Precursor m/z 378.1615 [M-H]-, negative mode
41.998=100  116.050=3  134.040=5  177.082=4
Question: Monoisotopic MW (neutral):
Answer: 379.1696
Question: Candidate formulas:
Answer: C19H26ClF4N (-0.6 ppm), C14H23F6N3O2 (-1.8 ppm), C22H22FN3O2 (-2.2 ppm); 39 CHNOPSFCl formulas within 5 ppm
Question: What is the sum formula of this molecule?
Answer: C22H22FN3O2
Question: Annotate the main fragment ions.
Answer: 177.082 C10H10FN2-; 134.040 C8H5FN-; 116.050 C8H6N-; 41.998 CNO-
Question: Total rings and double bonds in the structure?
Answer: 13
Question: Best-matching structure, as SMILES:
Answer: COCCn1cc(C(=O)NCCc2c[nH]c3ccc(F)cc23)c2ccccc21
Question: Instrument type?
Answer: Orbitrap ID-X
Question: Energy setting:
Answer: NCE 60%
